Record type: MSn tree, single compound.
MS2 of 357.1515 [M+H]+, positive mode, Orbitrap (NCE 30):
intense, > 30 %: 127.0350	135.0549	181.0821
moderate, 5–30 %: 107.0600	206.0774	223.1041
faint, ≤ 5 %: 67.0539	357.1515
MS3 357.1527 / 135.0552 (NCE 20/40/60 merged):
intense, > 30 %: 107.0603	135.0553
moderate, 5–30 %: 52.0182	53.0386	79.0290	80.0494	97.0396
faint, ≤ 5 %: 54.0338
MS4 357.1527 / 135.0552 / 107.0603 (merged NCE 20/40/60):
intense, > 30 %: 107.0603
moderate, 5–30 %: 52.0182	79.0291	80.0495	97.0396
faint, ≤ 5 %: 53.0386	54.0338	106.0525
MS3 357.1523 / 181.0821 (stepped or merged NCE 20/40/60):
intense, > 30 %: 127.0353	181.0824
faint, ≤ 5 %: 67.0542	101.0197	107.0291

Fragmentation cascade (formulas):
C19H19F2N4O+, minus C12H12F2N2 gives C7H7N2O+, minus CO gives C6H7N2+
C19H19F2N4O+, minus C8H8N4O gives C11H11F2+
Q: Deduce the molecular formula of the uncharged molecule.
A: C19H18F2N4O
Q: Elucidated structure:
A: Fc1ccc(C2(c3noc(CCc4cnccn4)n3)CCCC2)c(F)c1
